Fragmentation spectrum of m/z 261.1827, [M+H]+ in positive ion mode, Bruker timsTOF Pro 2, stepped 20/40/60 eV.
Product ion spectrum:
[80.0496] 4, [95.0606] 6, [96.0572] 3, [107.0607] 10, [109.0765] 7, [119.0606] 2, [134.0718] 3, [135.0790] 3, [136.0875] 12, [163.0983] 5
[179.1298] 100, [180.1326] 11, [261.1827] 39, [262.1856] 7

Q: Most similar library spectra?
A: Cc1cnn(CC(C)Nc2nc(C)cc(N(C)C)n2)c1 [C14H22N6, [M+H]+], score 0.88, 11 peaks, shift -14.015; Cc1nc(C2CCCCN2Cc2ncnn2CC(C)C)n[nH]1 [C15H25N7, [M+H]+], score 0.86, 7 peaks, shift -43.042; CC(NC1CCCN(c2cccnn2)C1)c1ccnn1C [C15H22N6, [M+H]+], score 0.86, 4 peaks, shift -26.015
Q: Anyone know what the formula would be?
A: C13H20N6
Q: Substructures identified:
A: pyrazole, pyrimidine
Q: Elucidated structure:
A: Cc1cnn(CCNc2nc(C)cc(N(C)C)n2)c1
Q: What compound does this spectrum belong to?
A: N4,N4,6-trimethyl-N2-[2-(4-methyl-1H-pyrazol-1-yl)ethyl]pyrimidine-2,4-diamine
